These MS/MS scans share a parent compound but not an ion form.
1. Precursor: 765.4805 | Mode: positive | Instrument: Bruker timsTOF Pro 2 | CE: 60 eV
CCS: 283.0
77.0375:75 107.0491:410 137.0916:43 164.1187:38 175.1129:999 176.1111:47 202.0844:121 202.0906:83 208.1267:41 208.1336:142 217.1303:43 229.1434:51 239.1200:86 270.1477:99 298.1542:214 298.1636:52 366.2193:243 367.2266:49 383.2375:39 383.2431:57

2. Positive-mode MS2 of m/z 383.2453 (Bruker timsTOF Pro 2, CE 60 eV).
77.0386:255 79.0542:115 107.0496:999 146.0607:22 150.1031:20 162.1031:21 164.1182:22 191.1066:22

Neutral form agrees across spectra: 382.2366 from 765.4805 as [2M+H]+; 382.2380 from 383.2453 as [M+H]+.
1. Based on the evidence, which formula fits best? C22H30N4O2
2. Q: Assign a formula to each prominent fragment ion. from the [2M+H]+ precursor, 366.2193 C22H28N3O2+, 298.1542 C17H20N3O2+, 270.1477 C17H20NO2+, 175.1129 C12H15O+, 107.0491 C7H7O+
3. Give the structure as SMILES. CCn1cc(C2NC(=O)CCC2NCc2cccc(OC3CCCC3)c2)cn1
